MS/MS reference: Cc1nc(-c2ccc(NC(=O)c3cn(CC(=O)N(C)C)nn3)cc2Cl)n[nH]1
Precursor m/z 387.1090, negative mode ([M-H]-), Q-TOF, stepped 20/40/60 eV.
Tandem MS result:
314.0457 | 6%
286.0500 | 7%
278.0677 | 4%
273.0425 | 13%
272.0348 | 10%
259.0399 | 7%
258.0553 | 5%
250.0735 | 6%
237.0653 | 5%
233.0247 | 14%
231.0432 | 15%
207.0442 | 100%
182.0366 | 5%
171.0679 | 11%
151.0514 | 9%
126.0356 | 3%
Ion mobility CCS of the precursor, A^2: 203.4
